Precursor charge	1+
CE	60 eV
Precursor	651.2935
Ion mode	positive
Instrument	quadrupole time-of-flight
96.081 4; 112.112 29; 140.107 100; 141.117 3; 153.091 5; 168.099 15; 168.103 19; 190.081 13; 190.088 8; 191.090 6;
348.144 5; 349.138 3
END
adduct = [2M+H]+
formula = C18H19N3O3
groups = lactam, benzene ring, furan
smiles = O=C1CCCCCCN1Cc1nc(-c2cc3ccccc3o2)no1
